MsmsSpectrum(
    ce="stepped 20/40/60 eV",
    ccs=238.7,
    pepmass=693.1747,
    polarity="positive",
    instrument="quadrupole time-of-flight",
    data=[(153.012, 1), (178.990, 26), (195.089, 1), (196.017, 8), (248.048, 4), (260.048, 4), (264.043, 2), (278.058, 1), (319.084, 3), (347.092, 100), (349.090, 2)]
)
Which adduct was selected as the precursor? [2M+H]+. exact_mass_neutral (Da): 346.0833. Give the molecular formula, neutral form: C16H15ClN4O3. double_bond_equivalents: 11. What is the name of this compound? 1-(5-chloro-1-benzofuran-2-carbonyl)-3-[(1H-1,2,3-triazol-1-yl)methyl]pyrrolidin-3-ol. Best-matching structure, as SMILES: O=C(c1cc2cc(Cl)ccc2o1)N1CCC(O)(Cn2ccnn2)C1.
